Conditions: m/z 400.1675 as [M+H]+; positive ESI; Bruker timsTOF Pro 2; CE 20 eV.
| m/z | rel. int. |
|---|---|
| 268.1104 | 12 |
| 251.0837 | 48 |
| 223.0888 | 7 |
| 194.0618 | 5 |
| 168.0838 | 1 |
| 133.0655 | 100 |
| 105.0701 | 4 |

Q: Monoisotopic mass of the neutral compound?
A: 399.1594
Q: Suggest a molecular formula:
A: C21H22FN3O4
Q: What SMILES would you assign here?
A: O=C(CNC(=O)N1CCOc2cc(F)ccc2C1)NC1CCOc2ccccc21
